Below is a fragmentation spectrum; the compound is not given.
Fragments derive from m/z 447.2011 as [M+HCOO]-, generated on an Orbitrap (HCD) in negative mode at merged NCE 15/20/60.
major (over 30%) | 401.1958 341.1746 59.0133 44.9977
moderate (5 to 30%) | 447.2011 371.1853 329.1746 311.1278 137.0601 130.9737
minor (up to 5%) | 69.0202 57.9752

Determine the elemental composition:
C23H30O6
Class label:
Pregnane steroids
Groups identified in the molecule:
ester; ketone; alcohol; steroid-type tetracycle
Structural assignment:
CC(=O)OCC(=O)C1(O)CCC2C3CCC4=CC(=O)CCC4(C)C3C(=O)CC21C
Compound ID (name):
Cortisone acetate
